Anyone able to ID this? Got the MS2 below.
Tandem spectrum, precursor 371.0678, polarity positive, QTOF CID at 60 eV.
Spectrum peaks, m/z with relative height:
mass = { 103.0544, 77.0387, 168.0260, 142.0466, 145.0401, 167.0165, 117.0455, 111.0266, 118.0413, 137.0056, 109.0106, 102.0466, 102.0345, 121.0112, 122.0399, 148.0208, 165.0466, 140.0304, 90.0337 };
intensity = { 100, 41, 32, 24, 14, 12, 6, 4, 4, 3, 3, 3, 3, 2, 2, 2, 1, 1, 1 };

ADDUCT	[M+H]+
FORMULA	C16H13F3N2O3S
SMILES	O=C(Nc1ccccc1C(F)(F)F)NC1CS(=O)(=O)c2ccccc21
NAME	3-(1,1-dioxo-2,3-dihydro-1lambda6-benzothiophen-3-yl)-1-[2-(trifluoromethyl)phenyl]urea
